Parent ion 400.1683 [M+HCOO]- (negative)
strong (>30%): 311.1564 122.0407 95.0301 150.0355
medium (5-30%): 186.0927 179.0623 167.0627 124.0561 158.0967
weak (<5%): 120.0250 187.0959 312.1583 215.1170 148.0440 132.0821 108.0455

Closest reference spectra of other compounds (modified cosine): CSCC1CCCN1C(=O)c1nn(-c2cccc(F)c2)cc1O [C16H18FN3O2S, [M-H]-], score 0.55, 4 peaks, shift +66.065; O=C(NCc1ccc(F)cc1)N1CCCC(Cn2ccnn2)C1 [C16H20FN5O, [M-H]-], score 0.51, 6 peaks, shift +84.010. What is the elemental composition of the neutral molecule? C20H22FN3O2. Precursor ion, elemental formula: C21H23FN3O4-. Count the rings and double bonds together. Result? 11. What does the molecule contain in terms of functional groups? amide, urea, benzene ring, aryl fluoride. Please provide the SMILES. c1(C)ccccc1C1(CNC(=O)NC(C(N)=O)c2ccc(F)cc2)CC1. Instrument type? Bruker timsTOF Pro 2. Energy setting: 40 eV. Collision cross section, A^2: 197.3.
